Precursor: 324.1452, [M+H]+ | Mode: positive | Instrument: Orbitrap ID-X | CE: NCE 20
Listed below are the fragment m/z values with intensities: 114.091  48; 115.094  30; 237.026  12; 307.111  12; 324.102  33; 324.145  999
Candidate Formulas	C17H17N5O2 (-0.9 ppm), C12H17F4N5O (+3.1 ppm), C14H18FN5O3 (-4.5 ppm); 17 CHNOPSFCl formulas within 5 ppm
Formula	C17H17N5O2
Rdbe	12
Groups	benzene ring, imidazole, pyrimidine
Smiles	CCc1ccccc1-n1c(C)cn2c3c(=O)[nH]c(=O)n(C)c3nc12
